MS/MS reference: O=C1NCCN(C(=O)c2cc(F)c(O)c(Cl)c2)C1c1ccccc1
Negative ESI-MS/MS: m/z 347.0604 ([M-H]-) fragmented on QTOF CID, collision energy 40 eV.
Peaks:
strong (>30%): 143.9786 171.9740 303.0105
medium (5-30%): 144.9863 169.9815 187.9922 199.9921 259.0209 319.0655 347.0606
weak (<5%): 155.9783 274.0433
CCS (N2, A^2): 181.4
